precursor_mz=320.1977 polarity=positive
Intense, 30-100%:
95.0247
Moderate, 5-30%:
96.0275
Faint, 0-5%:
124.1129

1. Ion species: [M+H]+
2. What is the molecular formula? C17H25N3O3
3. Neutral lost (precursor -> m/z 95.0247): C13H23NO2
4. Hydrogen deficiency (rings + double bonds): 7
5. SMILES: CC(C)(C)n1cc(C(=O)N2C(C(=O)O)CC3CCCCC32)cn1
6. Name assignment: 1-(1-tert-butyl-1H-pyrazole-4-carbonyl)-octahydro-1H-indole-2-carboxylic acid
7. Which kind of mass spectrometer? Bruker timsTOF Pro 2
8. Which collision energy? 60 eV
9. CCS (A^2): 179.7
